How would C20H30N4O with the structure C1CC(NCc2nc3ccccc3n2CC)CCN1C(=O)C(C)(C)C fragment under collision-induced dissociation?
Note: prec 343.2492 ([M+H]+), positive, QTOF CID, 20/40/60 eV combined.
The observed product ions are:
(159.092,1.00) C10H11N2+|(343.250,0.96) C20H31N4O+|(147.092,0.39) C9H11N2+|(119.061,0.18) C7H7N2+|(131.061,0.11) C8H7N2+|(118.066,0.08)|(91.054,0.05)|(92.050,0.05) C6H6N+
CCS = 183.9
